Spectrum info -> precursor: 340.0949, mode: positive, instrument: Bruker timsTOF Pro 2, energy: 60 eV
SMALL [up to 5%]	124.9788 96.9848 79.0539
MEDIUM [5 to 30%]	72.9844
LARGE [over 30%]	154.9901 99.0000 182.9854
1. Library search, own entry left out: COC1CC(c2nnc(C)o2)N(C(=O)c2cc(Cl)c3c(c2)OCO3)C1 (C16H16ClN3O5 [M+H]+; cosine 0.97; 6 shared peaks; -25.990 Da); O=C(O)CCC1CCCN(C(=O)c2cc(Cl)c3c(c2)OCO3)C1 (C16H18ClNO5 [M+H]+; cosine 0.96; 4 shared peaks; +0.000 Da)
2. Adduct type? [M+H]+
3. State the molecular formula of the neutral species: C16H18ClNO5
4. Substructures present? carboxylic acid, amide, benzene ring, piperidine, aryl chloride
5. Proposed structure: O=C(O)CCC1CCCCN1C(=O)c1cc(Cl)c2c(c1)OCO2
